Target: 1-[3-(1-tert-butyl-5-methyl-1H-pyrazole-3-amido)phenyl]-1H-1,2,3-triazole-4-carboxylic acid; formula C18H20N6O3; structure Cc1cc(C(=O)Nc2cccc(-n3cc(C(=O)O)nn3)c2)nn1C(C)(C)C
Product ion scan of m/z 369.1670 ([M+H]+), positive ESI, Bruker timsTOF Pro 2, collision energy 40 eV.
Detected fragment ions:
104.051=2 [C7H6N+]
109.041=100 [C5H5N2O+]
131.061=15 [C8H7N2+]
133.077=4 [C8H9N2+]
157.041=11 [C9H5N2O+]
159.056=58
172.088=4 [C10H10N3+]
185.035=6
200.083=11 [C11H10N3O+]
239.094=9
249.077=2
267.089=4
283.156=11
